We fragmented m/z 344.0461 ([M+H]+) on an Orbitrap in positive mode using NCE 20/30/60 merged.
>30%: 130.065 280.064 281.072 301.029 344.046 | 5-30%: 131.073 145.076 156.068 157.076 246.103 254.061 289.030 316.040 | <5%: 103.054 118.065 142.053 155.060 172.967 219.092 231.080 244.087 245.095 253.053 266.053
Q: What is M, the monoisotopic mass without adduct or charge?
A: 343.0392
Q: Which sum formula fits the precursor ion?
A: C16H12Cl2N5+
Q: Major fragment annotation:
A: 131.073 C9H9N+; 130.065 C9H8N+
Q: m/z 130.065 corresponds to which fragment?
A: C9H8N+
Q: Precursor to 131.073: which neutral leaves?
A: C7H3Cl2N4
Q: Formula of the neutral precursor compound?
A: C16H11Cl2N5
Q: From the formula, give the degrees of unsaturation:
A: 13
Q: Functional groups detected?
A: benzene ring, indole, aryl chloride
Q: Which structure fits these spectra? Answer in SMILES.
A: c1cc(C)cc2c(-c3nnnn3-c3ccc(Cl)c(Cl)c3)c[nH]c12
